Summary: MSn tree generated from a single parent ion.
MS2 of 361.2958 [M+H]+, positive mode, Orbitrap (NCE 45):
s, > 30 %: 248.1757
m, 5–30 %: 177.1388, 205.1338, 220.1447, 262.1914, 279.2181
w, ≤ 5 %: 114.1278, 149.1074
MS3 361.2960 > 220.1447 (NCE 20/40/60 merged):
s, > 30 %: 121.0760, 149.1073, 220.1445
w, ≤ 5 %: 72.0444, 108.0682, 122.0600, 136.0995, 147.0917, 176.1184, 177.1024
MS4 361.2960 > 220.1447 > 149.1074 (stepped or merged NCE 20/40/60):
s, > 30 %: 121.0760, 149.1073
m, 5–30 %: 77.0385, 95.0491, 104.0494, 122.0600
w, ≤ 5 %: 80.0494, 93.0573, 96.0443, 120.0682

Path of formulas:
C21H37N4O+ -(C9H19N)-> C12H18N3O+ -(C3H5NO)-> C9H13N2+
FORMULA: C21H36N4O
SMILES: CCN(CC)c1cc(CCC(=O)NCCN(C)C2CCCCC2)ccn1
